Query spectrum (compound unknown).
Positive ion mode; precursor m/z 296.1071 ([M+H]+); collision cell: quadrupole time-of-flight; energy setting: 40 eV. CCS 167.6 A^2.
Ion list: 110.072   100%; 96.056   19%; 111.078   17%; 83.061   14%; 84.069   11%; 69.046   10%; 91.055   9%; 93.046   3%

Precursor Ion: C13H18N3O3S+
Formula: C13H17N3O3S
Smiles: COc1ccc(C)cc1S(=O)(=O)N(C)c1cnn(C)c1
